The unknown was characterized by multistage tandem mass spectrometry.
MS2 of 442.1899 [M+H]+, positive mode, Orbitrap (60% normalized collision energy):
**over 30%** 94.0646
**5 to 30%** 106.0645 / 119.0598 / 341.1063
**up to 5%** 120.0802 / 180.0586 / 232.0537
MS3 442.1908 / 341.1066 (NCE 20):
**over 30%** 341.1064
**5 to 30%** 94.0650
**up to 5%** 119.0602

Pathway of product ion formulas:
C22H28N5O3S+, minus C5H11NO gives C17H17N4O2S+
- Elemental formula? C22H27N5O3S
- Predicted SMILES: COc1ccc(-n2c(Cc3cccn3C)nnc2SCC(=O)NCC2CCCO2)cc1
